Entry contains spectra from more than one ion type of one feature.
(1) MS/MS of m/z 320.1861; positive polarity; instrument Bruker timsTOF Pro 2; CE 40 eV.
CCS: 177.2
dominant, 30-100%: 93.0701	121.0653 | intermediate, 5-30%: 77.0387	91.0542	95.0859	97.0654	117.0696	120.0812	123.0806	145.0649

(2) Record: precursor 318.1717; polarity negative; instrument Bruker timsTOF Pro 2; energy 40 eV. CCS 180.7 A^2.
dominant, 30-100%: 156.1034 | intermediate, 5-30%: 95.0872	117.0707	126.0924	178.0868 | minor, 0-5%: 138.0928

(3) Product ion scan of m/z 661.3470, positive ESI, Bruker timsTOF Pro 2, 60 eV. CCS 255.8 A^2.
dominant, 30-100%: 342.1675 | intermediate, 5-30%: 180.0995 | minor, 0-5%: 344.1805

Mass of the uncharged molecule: 319.1788 from 320.1861 as [M+H]+; 319.1790 from 318.1717 as [M-H]-; 319.1789 from 661.3470 as [2M+Na]+.
Q: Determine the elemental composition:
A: C18H25NO4
Q: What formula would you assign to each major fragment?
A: from the [M+H]+ precursor, 145.0649 C10H9O+; 121.0653 C8H9O+; 120.0812 C8H10N+; 95.0859 C7H11+; 93.0701 C7H9+
Q: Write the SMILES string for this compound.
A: Cc1ccccc1C(CC(=O)O)NC(=O)CCC1CCOCC1
